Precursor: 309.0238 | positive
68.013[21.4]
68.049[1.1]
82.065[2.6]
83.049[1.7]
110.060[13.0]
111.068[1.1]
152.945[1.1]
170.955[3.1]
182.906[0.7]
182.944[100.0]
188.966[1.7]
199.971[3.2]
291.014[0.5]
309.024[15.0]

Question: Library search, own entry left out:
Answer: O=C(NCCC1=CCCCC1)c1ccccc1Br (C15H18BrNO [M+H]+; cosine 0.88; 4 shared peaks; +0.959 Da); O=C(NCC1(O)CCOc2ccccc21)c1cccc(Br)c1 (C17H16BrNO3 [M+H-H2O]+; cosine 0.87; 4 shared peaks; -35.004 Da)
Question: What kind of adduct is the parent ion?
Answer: [M+H]+
Question: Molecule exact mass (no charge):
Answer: 308.0160
Question: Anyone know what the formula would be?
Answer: C13H13BrN2O2
Question: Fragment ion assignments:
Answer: 199.971 C7H7BrNO+, 182.944 C7H4BrO+, 110.060 C6H8NO+, 68.013 C3H2NO+
Question: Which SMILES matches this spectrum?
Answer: O=C1C=C(NNC(=O)c2ccccc2Br)CCC1
Question: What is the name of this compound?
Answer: 2-bromo-N'-(3-oxo-1-cyclohexen-1-yl)benzohydrazide
Question: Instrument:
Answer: Orbitrap ID-X
Question: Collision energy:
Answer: NCE 30
